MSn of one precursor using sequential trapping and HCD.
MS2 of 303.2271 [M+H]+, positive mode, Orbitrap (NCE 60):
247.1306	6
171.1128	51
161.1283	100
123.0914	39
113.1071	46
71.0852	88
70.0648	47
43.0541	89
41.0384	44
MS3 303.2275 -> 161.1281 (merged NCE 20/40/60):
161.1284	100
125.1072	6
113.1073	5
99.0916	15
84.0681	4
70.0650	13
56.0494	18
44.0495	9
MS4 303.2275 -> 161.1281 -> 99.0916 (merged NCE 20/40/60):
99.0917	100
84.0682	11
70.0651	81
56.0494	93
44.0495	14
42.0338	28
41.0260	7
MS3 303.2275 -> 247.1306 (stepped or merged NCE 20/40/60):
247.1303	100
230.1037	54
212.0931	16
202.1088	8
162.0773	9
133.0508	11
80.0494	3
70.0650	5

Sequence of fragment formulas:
C15H31N2O4+ -(C8H14O2)-> C7H17N2O2+ -(C2H6O2)-> C5H11N2+
1. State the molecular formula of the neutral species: C15H30N2O4
2. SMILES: CCOC(=O)N1CCN(CC(O)COC(C)(C)CC)CC1
